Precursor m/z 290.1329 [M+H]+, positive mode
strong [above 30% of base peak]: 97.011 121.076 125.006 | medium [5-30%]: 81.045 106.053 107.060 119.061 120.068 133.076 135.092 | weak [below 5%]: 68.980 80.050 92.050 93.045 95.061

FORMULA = C15H19N3OS
PRECURSOR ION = C15H20N3OS+
NAME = N-({5H,6H,7H,8H-imidazo[1,2-a]pyridin-7-yl}methyl)-N,4-dimethylthiophene-3-carboxamide
SMILES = Cc1cscc1C(=O)N(C)CC1CCn2ccnc2C1
INSTRUMENT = Bruker timsTOF Pro 2
COLLISION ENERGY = 60 eV
CCS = 166.4
